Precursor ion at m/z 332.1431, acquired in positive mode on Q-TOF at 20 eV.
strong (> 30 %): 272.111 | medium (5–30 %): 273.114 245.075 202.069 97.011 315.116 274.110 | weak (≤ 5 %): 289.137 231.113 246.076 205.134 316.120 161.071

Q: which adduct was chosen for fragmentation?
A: [M+H]+
Q: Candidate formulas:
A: C17H21N3O2S (+1.1 ppm), C12H24F3N3S2 (-1.7 ppm), C11H26ClN3O4S (+7.8 ppm); 53 CHNOPSFCl formulas within 10 ppm
Q: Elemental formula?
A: C17H21N3O2S
Q: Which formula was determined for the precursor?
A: C17H22N3O2S+
Q: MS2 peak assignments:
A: 315.116 C17H19N2O2S+; 245.075 C13H13N2OS+; 231.113 C13H15N2O2+; 97.011 C5H5S+
Q: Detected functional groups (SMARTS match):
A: amide; urea; benzene ring; thiophene
Q: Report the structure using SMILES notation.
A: CCCC(=O)Nc1cccc(CNC(=O)NCc2cccs2)c1
